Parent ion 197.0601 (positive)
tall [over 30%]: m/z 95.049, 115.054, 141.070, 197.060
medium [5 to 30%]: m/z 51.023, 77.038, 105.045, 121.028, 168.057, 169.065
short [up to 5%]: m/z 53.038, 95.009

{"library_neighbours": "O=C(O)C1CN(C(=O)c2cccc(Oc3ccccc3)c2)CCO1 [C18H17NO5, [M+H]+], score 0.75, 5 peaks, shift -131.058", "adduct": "[M+H]+", "candidate_formulas": "C5H10ClFN4O (+0.5 ppm), C13H8O2 (+2.0 ppm), C8H11F3S (-2.7 ppm); 6 CHNOPSFCl formulas within 5 ppm", "formula": "C13H8O2", "fragments": "169.065 C12H9O+, 168.057 C12H8O+, 77.038 C6H5+", "class": "1-benzopyrans", "smiles": "O=c1c2ccccc2oc2ccccc12", "name": "Xanthone", "instrument": "Orbitrap ID-X", "collision_energy": "NCE 60"}
